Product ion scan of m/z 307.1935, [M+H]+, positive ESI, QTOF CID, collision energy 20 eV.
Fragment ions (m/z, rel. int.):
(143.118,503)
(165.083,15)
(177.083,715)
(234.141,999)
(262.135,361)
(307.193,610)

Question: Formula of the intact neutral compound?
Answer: C16H23FN4O
Question: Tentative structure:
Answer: C(C)N(CC(=O)NCC)Cc1nc2cc(F)ccc2n1CC
